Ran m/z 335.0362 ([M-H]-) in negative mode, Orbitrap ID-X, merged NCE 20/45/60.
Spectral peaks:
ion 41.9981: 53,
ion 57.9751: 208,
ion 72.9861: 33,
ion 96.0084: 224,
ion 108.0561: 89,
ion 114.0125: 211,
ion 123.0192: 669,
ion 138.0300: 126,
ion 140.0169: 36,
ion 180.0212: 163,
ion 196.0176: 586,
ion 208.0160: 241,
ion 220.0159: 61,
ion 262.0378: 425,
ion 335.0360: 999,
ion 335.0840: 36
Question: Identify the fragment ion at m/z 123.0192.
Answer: C5H3N2O2-
Question: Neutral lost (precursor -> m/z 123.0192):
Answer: C9H9ClN2S
Question: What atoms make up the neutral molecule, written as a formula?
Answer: C14H13ClN4O2S
Question: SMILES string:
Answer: Cc1nnc(NC(=O)C2CC(=O)N(c3ccc(Cl)cc3)C2)s1
Question: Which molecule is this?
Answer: 1-(4-chlorophenyl)-N-(5-methyl-1,3,4-thiadiazol-2-yl)-5-oxo-3-pyrrolidinecarboxamide
